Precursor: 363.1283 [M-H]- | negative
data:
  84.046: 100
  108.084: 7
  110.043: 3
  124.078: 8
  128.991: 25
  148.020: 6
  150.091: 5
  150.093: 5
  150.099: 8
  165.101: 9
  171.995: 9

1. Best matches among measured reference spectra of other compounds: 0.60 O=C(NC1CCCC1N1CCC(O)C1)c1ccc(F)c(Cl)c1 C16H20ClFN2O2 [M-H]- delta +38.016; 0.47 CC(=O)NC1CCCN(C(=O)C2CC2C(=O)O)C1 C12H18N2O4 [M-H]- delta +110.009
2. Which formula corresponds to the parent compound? C19H22ClFN2O2
3. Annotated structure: O=C(NCC1CC2(CCC2)CN1C(=O)C1CC1)c1ccc(F)c(Cl)c1
4. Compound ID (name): 3-chloro-N-({6-cyclopropanecarbonyl-6-azaspiro[3.4]octan-7-yl}methyl)-4-fluorobenzamide
5. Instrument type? Bruker timsTOF Pro 2
6. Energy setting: 60 eV
7. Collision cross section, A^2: 192.5
